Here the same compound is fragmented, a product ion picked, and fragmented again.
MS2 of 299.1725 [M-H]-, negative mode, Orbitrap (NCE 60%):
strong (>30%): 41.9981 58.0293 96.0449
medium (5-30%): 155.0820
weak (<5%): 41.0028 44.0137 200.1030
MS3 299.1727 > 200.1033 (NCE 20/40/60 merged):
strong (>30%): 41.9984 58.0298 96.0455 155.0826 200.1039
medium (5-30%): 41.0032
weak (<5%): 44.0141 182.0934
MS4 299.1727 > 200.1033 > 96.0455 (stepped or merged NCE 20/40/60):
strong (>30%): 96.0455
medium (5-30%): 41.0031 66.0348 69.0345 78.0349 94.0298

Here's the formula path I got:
C13H23N4O4- -(C5H9NO)-> C8H14N3O3- -(C3H8N2O2)-> C5H6NO-
Formula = C13H24N4O4
Smiles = CCCCNC(=O)NC(=O)CN1CCCC(O)(C(N)=O)C1
Name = 1-{2-[(butylcarbamoyl)amino]-2-oxoethyl}-3-hydroxypiperidine-3-carboxamide
